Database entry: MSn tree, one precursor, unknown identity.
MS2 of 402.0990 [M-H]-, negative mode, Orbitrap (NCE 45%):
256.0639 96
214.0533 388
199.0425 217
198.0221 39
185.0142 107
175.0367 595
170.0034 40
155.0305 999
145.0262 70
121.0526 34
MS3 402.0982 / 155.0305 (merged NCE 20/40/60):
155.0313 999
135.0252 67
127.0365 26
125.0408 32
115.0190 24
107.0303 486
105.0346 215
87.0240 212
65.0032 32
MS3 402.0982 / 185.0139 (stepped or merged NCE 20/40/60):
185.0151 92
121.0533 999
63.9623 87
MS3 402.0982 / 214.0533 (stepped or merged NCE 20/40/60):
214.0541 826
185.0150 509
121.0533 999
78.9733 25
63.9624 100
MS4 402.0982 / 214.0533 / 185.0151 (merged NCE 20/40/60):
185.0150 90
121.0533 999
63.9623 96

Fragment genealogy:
C18H19F3NO4S-, minus C9H7F3O gives C9H12NO3S-, minus C2H5 gives C7H7NO3S-
Empirical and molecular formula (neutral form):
C18H20F3NO4S
Give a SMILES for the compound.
CCOc1ccc(S(=O)(=O)NCC(O)c2ccc(C(F)(F)F)cc2)cc1C
